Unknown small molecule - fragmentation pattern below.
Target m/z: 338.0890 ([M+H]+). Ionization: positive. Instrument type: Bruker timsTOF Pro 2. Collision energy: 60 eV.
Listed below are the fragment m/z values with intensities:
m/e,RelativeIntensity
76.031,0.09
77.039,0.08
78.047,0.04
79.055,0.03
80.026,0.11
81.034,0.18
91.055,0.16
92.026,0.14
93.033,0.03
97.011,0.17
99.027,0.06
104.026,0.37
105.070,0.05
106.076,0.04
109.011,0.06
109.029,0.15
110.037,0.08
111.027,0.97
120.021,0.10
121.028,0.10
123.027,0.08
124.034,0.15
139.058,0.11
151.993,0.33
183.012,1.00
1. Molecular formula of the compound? C16H19NO3S2
2. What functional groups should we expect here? amide, benzene ring, thiophene
3. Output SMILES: c1cccc(C(=O)NC(C)Cc2ccc(C)s2)c1S(C)(=O)=O
